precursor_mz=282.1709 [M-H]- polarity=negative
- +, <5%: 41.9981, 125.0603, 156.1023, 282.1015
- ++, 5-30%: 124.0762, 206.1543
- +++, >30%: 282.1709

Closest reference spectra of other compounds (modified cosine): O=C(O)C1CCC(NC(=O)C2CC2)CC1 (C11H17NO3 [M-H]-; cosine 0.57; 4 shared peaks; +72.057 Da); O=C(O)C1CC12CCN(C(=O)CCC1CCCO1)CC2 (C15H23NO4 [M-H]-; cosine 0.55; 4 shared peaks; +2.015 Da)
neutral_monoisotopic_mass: 283.1784
Identify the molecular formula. C15H25NO4
Do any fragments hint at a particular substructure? 41.9981 = cyanate
Proposed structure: O=C(NC1CCC(C(=O)O)CC1)C1(OC)CCCCC1
Instrument: Orbitrap ID-X
CE: NCE 20/45/60 merged
